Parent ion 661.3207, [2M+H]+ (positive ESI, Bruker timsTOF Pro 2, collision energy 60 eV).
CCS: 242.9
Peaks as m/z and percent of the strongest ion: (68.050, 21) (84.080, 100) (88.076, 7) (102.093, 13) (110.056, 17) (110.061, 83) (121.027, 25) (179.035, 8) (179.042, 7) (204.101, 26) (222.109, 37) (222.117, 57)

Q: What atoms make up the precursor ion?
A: C36H45N4O8+
Q: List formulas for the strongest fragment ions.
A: 204.101 C12H14NO2+, 121.027 C7H5O2+, 110.061 C6H8NO+, 102.093 C5H12NO+, 88.076 C4H10NO+, 84.080 C5H10N+, 68.050 C4H6N+
Q: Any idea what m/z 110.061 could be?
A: C6H8NO+
Q: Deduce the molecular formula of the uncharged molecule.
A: C18H22N2O4
Q: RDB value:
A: 9
Q: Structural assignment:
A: Cc1noc(C)c1COc1ccccc1C(=O)N1CCC(C)(O)C1
